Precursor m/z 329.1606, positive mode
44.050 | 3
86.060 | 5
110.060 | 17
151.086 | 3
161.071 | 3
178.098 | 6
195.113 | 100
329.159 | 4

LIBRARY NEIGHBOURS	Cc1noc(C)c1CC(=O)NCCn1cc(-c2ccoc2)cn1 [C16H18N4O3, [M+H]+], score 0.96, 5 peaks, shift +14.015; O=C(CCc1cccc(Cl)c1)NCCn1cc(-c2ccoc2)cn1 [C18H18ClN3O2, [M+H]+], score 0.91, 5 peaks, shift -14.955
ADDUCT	[M+H]+
FORMULA	C17H20N4O3
FRAGMENTS	195.113 C10H15N2O2+, 178.098 C9H12N3O+, 161.071 C9H9N2O+, 151.086 C8H11N2O+, 110.060 C6H8NO+, 86.060 C4H8NO+
SMILES	Cc1noc(C)c1CCC(=O)NCCn1cc(-c2ccco2)cn1
INSTRUMENT	Orbitrap ID-X
COLLISION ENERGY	30% (normalized)
